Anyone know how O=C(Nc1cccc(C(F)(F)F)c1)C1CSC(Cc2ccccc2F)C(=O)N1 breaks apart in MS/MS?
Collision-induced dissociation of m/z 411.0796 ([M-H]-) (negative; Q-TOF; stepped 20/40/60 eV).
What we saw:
abundant (above 30% of base peak): 160.038	411.080. less abundant (5-30%): 184.040	187.023	204.048	365.091. low abundance (below 5%): 133.012	144.046	190.068	229.059	246.021	377.093.
Ion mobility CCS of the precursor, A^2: 195.1
